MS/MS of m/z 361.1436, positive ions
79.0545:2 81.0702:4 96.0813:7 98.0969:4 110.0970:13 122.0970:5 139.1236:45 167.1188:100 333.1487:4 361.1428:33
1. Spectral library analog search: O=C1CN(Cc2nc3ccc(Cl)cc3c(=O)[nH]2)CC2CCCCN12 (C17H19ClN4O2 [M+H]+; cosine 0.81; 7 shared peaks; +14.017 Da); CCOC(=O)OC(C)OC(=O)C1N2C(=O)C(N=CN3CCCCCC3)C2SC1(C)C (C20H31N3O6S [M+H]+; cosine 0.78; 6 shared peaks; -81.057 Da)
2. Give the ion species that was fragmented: [M+H]+
3. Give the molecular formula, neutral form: C18H21ClN4O2
4. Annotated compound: N-(3-chloro-4-cyanophenyl)-3-(3-oxo-decahydroquinoxalin-1-yl)propanamide
5. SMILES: N#Cc1ccc(NC(=O)CCN2CC(=O)NC3CCCCC32)cc1Cl
6. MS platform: Bruker timsTOF Pro 2
7. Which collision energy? stepped 20/40/60 eV
8. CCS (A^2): 197.1
